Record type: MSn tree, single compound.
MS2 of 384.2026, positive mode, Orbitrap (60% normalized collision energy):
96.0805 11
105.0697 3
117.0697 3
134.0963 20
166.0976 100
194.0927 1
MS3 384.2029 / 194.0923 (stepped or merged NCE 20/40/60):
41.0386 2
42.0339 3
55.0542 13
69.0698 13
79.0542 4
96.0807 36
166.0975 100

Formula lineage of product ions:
C20H26N5O3+, minus C11H14N2O gives C9H12N3O2+
{"adduct": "[M+H]+", "formula": "C20H25N5O3", "smiles": "O=C(Cn1nc2n(c1=O)CCCCC2)NCC(=O)N1CCc2ccccc2C1"}
